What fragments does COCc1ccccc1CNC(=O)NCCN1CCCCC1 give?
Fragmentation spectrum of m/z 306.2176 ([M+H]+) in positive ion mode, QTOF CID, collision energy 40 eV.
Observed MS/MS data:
99.0560 | 14 <C4H7N2O+> / 105.0705 | 56 <C8H9+> / 112.1128 | 55 <C7H14N+> / 119.0499 | 5 <C8H7O+> / 146.0608 | 51 <C9H8NO+> / 155.1189 | 100 <C8H15N2O+> / 189.1031 | 80 <C11H13N2O+> / 221.1292 | 6 <C12H17N2O2+>
CCS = 173.3
